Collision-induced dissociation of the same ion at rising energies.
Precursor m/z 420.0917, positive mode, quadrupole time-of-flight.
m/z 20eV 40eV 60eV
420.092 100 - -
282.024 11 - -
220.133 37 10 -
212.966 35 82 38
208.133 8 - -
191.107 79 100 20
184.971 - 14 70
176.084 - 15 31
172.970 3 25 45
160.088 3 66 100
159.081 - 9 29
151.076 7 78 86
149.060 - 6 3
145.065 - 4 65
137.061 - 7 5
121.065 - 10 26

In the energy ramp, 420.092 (C19H23BrN3O3+) starts as the base peak and 160.088 (C9H10N3+) ends as it.
Adduct: [M+H]+
Fragments: 282.024 C11H13BrN3O+; 220.133 C13H18NO2+; 212.966 C7H6BrN2O+; 191.107 C12H15O2+; 184.971 C6H6BrN2+; 176.084 C9H10N3O+; 172.970 C5H6BrN2+; 160.088 C9H10N3+
Formula: C19H22BrN3O3
Smiles: O=C(CN1CCCC1c1ccc(OC)c(OC)c1)Nc1ccc(Br)cn1
Name: N-(5-bromopyridin-2-yl)-2-[2-(3,4-dimethoxyphenyl)pyrrolidin-1-yl]acetamide
